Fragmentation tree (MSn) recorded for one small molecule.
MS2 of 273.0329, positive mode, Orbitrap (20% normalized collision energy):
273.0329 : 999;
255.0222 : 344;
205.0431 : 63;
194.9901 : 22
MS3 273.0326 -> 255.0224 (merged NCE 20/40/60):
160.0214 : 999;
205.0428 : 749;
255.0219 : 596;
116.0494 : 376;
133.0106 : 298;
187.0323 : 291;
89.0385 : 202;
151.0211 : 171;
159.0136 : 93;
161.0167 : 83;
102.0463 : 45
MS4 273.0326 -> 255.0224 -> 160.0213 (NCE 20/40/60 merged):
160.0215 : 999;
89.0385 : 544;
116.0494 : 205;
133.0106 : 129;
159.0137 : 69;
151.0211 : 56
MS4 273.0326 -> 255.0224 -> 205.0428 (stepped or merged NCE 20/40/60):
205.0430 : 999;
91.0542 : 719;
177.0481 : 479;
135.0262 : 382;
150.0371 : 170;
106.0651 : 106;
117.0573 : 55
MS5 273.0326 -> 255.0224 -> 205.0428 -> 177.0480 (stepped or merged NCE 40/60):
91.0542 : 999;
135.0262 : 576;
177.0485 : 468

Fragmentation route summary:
C13H9N2O3S+ -(H2O)-> C13H7N2O2S+
What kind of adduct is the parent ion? [M+H]+. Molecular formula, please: C13H8N2O3S. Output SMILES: O=C(O)c1cnc2scc(-c3ccccc3)n2c1=O.
